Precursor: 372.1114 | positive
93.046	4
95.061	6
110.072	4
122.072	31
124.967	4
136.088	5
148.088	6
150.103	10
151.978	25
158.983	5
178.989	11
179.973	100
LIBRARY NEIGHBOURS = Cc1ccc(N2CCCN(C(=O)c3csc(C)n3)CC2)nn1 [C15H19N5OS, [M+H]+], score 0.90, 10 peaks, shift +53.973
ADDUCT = [M+H]+
NEUTRAL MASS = 371.1028
CANDIDATE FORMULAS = C16H21NO7S (+0.7 ppm), C15H11F2N9O (-3.6 ppm), C15H16F3N5OS (+3.7 ppm), C10H23ClN7O2PS (-5.1 ppm), C9H21F4N5O2S2 (-8.5 ppm); 115 CHNOPSFCl formulas within 10 ppm
FORMULA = C15H16F3N5OS
FRAGMENTS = 179.973 C5HF3NOS+, 178.989 C5H2F3N2S+, 151.978 C4HF3NS+
RDBE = 9
SMILES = Cc1ccc(N2CCCN(C(=O)c3ncsc3C(F)(F)F)CC2)nn1
INSTRUMENT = Bruker timsTOF Pro 2
COLLISION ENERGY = 60 eV
